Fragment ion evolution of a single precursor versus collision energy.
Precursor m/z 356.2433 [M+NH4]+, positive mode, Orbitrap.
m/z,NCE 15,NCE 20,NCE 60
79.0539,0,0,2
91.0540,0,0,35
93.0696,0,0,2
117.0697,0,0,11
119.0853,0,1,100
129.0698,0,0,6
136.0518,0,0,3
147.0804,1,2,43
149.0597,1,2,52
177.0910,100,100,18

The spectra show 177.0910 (C11H13O2+) as the strongest signal at low energy, with 119.0853 (C9H11+) taking its place at high energy.
1. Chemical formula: C19H30O5
2. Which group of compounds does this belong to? Organoheterocyclic compounds > Benzodioxoles
3. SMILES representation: c12cc(CCC)c(COCCOCCOCCCC)cc1OCO2
4. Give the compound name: Piperonyl butoxide
